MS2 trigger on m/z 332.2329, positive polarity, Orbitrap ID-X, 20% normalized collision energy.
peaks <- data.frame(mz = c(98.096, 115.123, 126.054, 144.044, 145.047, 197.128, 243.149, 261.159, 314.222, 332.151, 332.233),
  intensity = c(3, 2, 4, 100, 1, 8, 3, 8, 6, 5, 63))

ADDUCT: [M+H]+
NEUTRAL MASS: 331.2260
CANDIDATE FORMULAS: C9H27F2N9O2 (+0.1 ppm), C19H29N3O2 (-1.1 ppm), C14H29F4N3O (+2.9 ppm), C12H29N9S (-3.1 ppm), C16H30FN3O3 (-4.5 ppm); 7 CHNOPSFCl formulas within 5 ppm
FORMULA: C19H29N3O2
FRAGMENTS: 314.222 C19H28N3O+, 261.159 C15H21N2O2+, 197.128 C10H17N2O2+, 144.044 C9H6NO+, 126.054 C6H8NO2+
